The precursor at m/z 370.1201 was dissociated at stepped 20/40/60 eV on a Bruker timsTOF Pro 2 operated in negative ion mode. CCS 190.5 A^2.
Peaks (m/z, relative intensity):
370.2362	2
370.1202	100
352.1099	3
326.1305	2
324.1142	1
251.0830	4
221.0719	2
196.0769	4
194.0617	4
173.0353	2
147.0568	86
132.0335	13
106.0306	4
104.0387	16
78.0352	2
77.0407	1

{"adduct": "[M-H]-", "formula": "C22H17N3O3", "smiles": "Cc1nc2cc(NC(=O)c3ccccc3NC(=O)c3ccccc3)ccc2o1"}
